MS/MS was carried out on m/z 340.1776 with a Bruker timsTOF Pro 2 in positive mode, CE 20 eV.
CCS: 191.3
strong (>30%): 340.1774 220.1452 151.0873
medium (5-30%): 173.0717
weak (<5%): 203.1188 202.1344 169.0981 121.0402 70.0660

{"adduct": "[M+H]+", "formula": "C18H21N5O2", "smiles": "CC(C)(C)c1cc(C(=O)N2CCC(Oc3ccc(C#N)cn3)C2)[nH]n1", "name": "6-{[1-(3-tert-butyl-1H-pyrazole-5-carbonyl)pyrrolidin-3-yl]oxy}pyridine-3-carbonitrile"}
